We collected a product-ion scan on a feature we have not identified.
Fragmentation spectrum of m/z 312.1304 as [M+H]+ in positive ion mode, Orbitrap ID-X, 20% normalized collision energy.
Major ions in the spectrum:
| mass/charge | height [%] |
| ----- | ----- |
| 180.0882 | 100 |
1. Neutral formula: C12H17N5O5
2. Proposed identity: N,N-Dimethylguanosine
3. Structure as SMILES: [nH]1c(N(C)C)nc(=O)c2ncn(C3OC(CO)C(O)C3O)c12
4. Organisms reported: Lactobacillus acidophilus
